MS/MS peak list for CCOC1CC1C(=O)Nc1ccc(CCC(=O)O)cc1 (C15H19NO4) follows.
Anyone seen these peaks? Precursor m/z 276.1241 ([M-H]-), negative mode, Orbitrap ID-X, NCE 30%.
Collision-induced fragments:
Dominant, > 30 %: [276.123 [C15H18NO4-]; 204.102 [C12H14NO2-]; 230.118 [C14H16NO2-]]
Intermediate, 5–30 %: [83.013 [C4H3O2-]; 120.081 [C8H10N-]; 232.133 [C14H18NO2-]; 164.071 [C9H10NO2-]]
Minor, ≤ 5 %: [55.018 [C3H3O-]; 92.050 [C6H6N-]; 118.066 [C8H8N-]; 59.013 [C2H3O2-]; 186.092 [C12H12NO-]]
